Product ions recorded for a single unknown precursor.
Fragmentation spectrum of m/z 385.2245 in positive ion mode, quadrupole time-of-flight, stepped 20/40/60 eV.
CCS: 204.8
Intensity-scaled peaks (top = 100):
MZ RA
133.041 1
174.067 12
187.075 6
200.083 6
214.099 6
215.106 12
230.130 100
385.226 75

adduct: [M+H]+
neutral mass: 384.2161
precursor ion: C21H29N4O3+
fragments: 230.130 C13H16N3O+; 214.099 C12H12N3O+; 174.067 C9H8N3O+
formula: C21H28N4O3
rdbe: 10
groups: amide; benzene ring; morpholine; imidazole
smiles: Cn1c(C(C)(C)C)nc2cc(NC(=O)C(=O)N3CCOC4(CCC4)C3)ccc21
